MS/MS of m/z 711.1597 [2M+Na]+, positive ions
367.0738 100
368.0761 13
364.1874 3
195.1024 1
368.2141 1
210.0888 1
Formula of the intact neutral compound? C14H17FN2O5S. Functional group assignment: carboxylic acid, amide, sulfonamide, benzene ring, aryl fluoride. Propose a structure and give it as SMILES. Cc1cc(S(=O)(=O)NCC2(CC(N)=O)CC2)cc(C(=O)O)c1F. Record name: 5-({[1-(carbamoylmethyl)cyclopropyl]methyl}sulfamoyl)-2-fluoro-3-methylbenzoic acid. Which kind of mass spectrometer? Bruker timsTOF Pro 2. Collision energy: 20/40/60 eV combined. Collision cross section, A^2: 252.5.
